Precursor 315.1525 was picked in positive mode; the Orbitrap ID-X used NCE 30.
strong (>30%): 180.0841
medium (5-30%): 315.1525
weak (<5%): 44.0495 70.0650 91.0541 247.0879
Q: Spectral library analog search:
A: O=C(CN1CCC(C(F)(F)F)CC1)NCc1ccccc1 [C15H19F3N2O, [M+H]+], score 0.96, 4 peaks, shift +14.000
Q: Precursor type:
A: [M+H]+
Q: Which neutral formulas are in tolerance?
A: C18H22N2OS (-0.2 ppm), C10H24ClFN6S (-1.1 ppm), C15H20F2N2O3 (+3.3 ppm); 18 CHNOPSFCl formulas within 5 ppm
Q: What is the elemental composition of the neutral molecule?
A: C18H22N2OS
Q: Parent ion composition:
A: C18H23N2OS+
Q: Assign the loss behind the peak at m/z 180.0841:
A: C8H9NO
Q: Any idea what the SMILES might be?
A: N(Cc1ccccc1)C(=O)CN1CCC(c2cccs2)CC1
